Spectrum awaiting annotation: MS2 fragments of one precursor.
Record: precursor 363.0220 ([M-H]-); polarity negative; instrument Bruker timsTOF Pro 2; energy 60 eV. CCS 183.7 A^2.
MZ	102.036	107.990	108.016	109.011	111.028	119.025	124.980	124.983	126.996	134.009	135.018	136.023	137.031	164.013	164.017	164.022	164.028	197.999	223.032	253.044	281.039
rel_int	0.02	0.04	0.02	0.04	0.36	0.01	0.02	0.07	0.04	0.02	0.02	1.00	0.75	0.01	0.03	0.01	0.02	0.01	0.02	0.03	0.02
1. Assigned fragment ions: 253.044 C14H9N2OS-; 137.031 C7H7NS-; 136.023 C7H6NS-; 126.996 C6H4ClO-; 107.990 C5H2NS-
2. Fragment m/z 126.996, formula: C6H4ClO-
3. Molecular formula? C16H13ClN2O4S
4. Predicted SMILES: NC(=O)c1c(NC(=O)c2cc(Cl)c3c(c2)OCO3)sc2c1CCC2
